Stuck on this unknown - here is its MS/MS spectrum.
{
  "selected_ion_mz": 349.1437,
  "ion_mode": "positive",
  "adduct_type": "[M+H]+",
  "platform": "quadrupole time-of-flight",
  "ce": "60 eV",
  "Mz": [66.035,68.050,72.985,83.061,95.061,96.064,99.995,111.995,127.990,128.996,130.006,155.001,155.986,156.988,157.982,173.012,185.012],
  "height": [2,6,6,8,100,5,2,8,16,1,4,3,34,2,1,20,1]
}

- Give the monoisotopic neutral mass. 348.1353
- Ion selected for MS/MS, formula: C17H22ClN4O2+
- m/z 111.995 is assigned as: C5H3ClN+
- The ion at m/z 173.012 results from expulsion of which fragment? C11H16N2
- Provide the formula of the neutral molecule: C17H21ClN4O2
- Groups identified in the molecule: amide, pyridine, pyrazole, aryl chloride
- Inferred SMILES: Cc1[nH]ncc1CNC(=O)c1cnc(OC2CCCCC2)c(Cl)c1
